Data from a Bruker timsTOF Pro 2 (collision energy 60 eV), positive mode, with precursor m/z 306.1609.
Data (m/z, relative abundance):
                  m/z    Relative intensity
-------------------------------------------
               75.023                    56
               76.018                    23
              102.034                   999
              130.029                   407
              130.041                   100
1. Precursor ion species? [M+H]+
2. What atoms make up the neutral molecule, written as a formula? C19H19N3O
3. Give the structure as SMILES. N#Cc1ccc(C(=O)N2CCC(Nc3ccccc3)CC2)cc1
